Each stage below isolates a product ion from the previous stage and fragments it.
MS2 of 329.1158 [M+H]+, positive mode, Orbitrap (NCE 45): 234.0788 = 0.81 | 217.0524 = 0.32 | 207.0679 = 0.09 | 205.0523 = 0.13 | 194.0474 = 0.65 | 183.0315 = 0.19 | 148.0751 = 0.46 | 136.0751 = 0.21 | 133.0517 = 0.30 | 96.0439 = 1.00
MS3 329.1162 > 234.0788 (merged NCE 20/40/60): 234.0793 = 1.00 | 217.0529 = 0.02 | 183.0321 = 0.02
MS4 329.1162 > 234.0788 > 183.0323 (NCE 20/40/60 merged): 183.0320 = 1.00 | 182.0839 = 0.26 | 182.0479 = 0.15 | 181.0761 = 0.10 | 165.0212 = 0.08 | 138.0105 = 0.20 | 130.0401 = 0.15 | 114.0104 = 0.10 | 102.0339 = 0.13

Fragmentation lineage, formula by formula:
C17H18ClN4O+ -(C5H5NO)-> C12H13ClN3+
Question: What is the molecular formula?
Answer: C17H17ClN4O
Question: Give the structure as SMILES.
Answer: Cc1nc(N2CC(COc3cccnc3)C2)c(C#N)c(C)c1Cl
